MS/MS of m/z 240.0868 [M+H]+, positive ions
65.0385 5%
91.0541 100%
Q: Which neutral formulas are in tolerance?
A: C7H9F4N5 (+0.5 ppm), C11H13NO5 (+0.6 ppm), C12H17NS2 (-3.0 ppm), C8H14FNO6 (-4.1 ppm), C12H9N5O (-5.0 ppm); 7 CHNOPSFCl formulas within 5 ppm
Q: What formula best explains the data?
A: C11H13NO5
Q: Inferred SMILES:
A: NC(C(=O)O)C(OCc1ccccc1)C(=O)O
Q: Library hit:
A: Dl-tboa
Q: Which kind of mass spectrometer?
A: Orbitrap ID-X
Q: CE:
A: NCE 60%
